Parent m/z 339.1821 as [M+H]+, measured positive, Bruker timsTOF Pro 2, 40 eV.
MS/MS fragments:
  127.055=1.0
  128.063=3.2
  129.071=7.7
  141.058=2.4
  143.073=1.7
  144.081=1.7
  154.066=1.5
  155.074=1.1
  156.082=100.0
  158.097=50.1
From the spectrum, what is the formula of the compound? C19H22N4O2
Can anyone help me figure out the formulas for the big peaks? 158.097 C11H12N+; 156.082 C11H10N+
Give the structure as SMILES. Cc1ccc2ncc(CN3CC(C)OC(c4nnc(C)o4)C3)cc2c1
Identify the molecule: 6-methyl-3-{[(2R,6R)-2-methyl-6-(5-methyl-1,3,4-oxadiazol-2-yl)morpholin-4-yl]methyl}quinoline
